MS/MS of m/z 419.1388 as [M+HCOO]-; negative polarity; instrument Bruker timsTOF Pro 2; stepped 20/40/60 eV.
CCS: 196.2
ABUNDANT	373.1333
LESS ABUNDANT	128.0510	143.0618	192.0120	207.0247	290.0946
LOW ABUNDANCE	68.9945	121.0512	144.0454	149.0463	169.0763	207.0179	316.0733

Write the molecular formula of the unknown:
C18H22N4O3S
SMILES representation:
O=S(=O)(c1cccc2cnccc12)N1CCN(CC(=O)NC2CC2)CC1
